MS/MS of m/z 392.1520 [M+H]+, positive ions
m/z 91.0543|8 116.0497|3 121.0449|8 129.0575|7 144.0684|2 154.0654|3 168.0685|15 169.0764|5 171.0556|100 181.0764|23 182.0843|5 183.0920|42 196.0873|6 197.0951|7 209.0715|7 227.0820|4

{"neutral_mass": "391.1445", "candidate_formulas": "C21H18FN5O2 (+0.7 ppm), C20H25NO5S (-1.6 ppm), C18H19F2N5O3 (-2.2 ppm), C18H22ClF4N3 (+2.3 ppm); 57 CHNOPSFCl formulas within 5 ppm", "formula": "C21H18FN5O2", "fragments": "121.0449 C8H6F+; 91.0543 C7H7+", "diagnostic_ions": "91.0543 = benzyl/tropylium", "smiles": "Cc1c(C(=O)NC(CO)c2ccc(F)cc2)nnn1-c1cccc2cnccc12", "instrument": "Orbitrap ID-X", "collision_energy": "NCE 60%"}
